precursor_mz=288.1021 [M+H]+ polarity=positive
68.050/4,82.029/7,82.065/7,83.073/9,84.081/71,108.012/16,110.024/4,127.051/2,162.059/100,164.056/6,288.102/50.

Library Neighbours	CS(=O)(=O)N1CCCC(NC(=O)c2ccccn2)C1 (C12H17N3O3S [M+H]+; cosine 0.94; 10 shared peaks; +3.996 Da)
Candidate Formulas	C11H17N3O4S (+2.9 ppm), C11H18ClN5S (-8.1 ppm), C8H21N3O4S2 (-8.8 ppm); 36 CHNOPSFCl formulas within 10 ppm
Formula	C11H17N3O4S
Fragments	162.059 C6H12NO2S+, 110.024 C5H4NO2+, 108.012 C2H6NO2S+, 84.081 C5H10N+, 83.073 C5H9N+, 82.065 C5H8N+, 82.029 C4H4NO+, 68.050 C4H6N+
Diagnostic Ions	84.081 = tetrahydropyridinium (piperidine type)
Smiles	Cc1cc(C(=O)NC2CCCN(S(C)(=O)=O)C2)on1
Name	N-(1-methanesulfonylpiperidin-3-yl)-3-methyl-1,2-oxazole-5-carboxamide
Instrument	Bruker timsTOF Pro 2
Collision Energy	stepped 20/40/60 eV
Ccs	161.8
